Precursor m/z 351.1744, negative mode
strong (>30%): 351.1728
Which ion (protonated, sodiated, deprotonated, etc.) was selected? [M-H]-. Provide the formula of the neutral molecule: C18H28N2O3S. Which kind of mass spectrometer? Orbitrap ID-X. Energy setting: 20% (normalized).
